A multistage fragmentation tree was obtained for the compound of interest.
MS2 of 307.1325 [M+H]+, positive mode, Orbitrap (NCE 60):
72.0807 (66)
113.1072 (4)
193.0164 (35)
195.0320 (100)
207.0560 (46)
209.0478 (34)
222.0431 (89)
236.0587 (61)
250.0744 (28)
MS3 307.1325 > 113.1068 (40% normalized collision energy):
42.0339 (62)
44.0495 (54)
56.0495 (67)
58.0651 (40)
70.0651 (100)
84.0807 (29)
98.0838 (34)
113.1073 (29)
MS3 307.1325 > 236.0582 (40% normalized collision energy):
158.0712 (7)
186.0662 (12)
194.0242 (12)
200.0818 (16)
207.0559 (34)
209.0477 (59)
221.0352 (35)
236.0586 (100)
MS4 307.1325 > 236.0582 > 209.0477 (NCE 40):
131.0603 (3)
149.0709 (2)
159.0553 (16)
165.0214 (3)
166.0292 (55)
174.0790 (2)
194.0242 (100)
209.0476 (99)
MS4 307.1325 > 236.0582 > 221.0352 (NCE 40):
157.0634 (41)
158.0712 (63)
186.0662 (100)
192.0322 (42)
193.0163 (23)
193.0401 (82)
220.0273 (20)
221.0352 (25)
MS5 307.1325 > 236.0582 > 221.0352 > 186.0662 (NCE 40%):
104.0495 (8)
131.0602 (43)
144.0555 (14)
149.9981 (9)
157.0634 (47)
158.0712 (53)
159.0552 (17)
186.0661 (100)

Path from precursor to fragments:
C15H20ClN4O+ -(C9H7ClN2O)-> C6H13N2+
C15H20ClN4O+ -(C4H9N)-> C11H11ClN3O+ -(CHN)-> C10H10ClN2O+
C15H20ClN4O+ -(C4H9N)-> C11H11ClN3O+ -(CH3)-> C10H8ClN3O+ -(Cl)-> C10H8N3O+
1. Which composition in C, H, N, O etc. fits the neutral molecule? C15H19ClN4O
2. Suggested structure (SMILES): COc1cc2ncnc(N3CCCN(C)CC3)c2cc1Cl
